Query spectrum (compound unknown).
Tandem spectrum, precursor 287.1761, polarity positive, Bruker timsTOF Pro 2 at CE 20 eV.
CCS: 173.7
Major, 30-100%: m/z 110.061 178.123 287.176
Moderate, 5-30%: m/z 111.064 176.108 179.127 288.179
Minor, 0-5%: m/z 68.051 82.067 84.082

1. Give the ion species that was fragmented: [M+H]+
2. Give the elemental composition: C17H22N2O2
3. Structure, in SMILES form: Cc1noc(C)c1CN1CCC(Oc2ccccc2)CC1
